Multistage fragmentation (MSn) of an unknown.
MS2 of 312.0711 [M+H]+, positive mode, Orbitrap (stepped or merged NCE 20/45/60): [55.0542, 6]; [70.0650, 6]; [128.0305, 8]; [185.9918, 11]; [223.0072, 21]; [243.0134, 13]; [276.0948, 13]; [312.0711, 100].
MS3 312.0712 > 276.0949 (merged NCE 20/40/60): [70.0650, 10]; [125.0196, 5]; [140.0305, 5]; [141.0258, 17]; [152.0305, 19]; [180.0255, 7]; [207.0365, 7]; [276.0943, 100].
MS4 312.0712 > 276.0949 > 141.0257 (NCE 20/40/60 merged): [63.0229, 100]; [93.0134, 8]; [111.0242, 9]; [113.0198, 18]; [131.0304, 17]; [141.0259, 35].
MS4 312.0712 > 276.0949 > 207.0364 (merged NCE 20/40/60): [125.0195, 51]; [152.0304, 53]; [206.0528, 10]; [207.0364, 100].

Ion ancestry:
C14H13ClF2N3O+ -(ClH)-> C14H12F2N3O+ -(C4H7N)-> C10H5F2N2O+
1. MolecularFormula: C14H12ClF2N3O
2. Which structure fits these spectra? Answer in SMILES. O=c1c(Cl)c(N2CCCC2)cnn1-c1ccc(F)cc1F
